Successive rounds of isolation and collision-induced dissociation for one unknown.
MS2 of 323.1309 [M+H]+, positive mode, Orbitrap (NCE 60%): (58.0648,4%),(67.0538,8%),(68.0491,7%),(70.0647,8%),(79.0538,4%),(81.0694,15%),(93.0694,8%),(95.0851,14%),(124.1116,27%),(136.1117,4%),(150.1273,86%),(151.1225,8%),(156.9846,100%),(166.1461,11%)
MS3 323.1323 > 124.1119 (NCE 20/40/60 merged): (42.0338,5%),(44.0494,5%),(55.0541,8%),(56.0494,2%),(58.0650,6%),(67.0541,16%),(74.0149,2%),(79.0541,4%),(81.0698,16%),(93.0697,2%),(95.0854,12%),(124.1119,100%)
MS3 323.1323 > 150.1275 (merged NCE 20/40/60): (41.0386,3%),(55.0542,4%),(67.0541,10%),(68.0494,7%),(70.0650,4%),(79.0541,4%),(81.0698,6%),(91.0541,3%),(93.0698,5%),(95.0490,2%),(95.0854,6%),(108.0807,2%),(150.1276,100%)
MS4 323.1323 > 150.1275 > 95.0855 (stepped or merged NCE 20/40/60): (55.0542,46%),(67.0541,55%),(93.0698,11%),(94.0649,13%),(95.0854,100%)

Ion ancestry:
C17H21ClFN2O+ -(C9H7ClFNO)-> C8H14N+
C17H21ClFN2O+ -(C7H5ClFNO)-> C10H16N+ -(C3H5N)-> C7H11+
{"formula": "C17H20ClFN2O", "smiles": "O=C(c1ccc(F)cc1Cl)N1CC(N2CC3CCCC3C2)C1"}
